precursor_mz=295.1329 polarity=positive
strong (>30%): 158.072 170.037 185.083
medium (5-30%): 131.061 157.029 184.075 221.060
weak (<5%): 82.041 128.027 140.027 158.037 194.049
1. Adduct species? [M+H]+
2. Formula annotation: C14H19ClN4O
3. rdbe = 7
4. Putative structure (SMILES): CC(C)(C)n1ncnc1CNc1cc(CO)ccc1Cl
5. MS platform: Bruker timsTOF Pro 2
6. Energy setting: 40 eV
7. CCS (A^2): 167.4
